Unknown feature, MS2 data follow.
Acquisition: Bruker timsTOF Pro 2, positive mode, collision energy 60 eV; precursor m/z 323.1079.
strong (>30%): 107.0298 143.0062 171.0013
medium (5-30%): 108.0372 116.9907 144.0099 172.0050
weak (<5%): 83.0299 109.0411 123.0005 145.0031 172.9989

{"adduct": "[M+H]+", "formula": "C15H16ClFN4O", "smiles": "Fc1c(C(=O)N2CCC(c3n[nH]c(C)n3)C2)ccc(C)c1Cl"}
